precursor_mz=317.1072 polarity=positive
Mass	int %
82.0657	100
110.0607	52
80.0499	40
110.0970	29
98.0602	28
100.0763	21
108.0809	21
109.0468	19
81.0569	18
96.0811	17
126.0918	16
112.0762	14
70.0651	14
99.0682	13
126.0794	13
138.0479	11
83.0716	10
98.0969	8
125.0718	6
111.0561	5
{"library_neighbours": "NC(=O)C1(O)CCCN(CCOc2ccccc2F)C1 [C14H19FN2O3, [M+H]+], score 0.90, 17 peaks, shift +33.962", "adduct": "[M+H]+", "formula": "C14H18ClFN2O3", "fragments": "110.0970 C7H12N+; 82.0657 C5H8N+; 80.0499 C5H6N+", "groups": "amide, alcohol, tertiary amine, benzene ring, piperidine, aryl fluoride, aryl chloride", "smiles": "C(N)(=O)C1(O)CCCN(CCOc2ccc(F)cc2Cl)C1", "instrument": "Bruker timsTOF Pro 2", "collision_energy": "60 eV", "ccs": "168.8"}
